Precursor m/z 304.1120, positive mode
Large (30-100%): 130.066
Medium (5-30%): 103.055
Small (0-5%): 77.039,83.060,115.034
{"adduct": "[M+H-NH3]+", "neutral_mass": "320.1307", "candidate_formulas": "C15H20N4O2S (+1.8 ppm), C13H25N2O3PS (-3.4 ppm), C12H24ClF3N2S (+3.7 ppm); 47 CHNOPSFCl formulas within 10 ppm", "formula": "C15H20N4O2S", "precursor_ion": "C15H18N3O2S+", "fragments": "130.066 C9H8N+; 103.055 C8H7+", "rdbe": "8", "smiles": "CCn1cc(S(=O)(=O)NC2Cc3ccccc3C2N)nc1C", "name": "N-[(1R,2R)-1-amino-2,3-dihydro-1H-inden-2-yl]-1-ethyl-2-methyl-1H-imidazole-4-sulfonamide", "instrument": "Bruker timsTOF Pro 2", "collision_energy": "60 eV", "ccs": "166.5"}
